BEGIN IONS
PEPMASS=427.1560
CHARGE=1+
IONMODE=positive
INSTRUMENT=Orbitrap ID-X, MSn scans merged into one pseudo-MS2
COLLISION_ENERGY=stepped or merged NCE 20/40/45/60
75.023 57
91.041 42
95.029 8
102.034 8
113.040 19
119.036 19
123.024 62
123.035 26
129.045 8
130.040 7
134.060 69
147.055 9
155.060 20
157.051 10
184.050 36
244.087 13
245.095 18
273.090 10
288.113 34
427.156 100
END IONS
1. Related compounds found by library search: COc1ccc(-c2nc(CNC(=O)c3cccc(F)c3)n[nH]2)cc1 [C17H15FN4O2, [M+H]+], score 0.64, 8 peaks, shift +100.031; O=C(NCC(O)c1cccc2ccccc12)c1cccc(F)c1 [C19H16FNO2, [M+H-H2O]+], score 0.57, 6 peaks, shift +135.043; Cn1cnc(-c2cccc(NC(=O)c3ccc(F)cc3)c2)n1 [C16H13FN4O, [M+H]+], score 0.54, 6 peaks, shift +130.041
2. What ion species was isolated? [M+H]+
3. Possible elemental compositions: C25H19FN4O2 (-1.1 ppm), C10H26ClF2N8O4P (+3.8 ppm), C15H25F6N2O3P (-4.6 ppm); 103 CHNOPSFCl formulas within 5 ppm
4. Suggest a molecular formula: C25H19FN4O2
5. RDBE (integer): 18
6. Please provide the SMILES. COc1ccc(C2=NN(C(=O)c3ccccc3F)C(c3ccc4nccnc4c3)C2)cc1
